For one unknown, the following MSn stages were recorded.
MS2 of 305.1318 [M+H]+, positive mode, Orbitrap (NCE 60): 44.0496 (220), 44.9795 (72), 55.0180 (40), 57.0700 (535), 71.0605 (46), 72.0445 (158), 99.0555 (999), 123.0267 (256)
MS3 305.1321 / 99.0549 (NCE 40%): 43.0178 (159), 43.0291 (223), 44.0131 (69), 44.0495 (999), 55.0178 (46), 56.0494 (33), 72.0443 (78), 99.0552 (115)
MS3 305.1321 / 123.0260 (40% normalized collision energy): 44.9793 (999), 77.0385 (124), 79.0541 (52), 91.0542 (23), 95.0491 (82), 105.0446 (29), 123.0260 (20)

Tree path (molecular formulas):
C16H21N2O2S+, minus C12H14OS gives C4H7N2O+
C16H21N2O2S+, minus C9H14N2O2 gives C7H7S+
Write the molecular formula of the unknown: C16H20N2O2S. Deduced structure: Cc1cc(NC(=O)CSc2ccc(C(C)(C)C)cc2)no1.
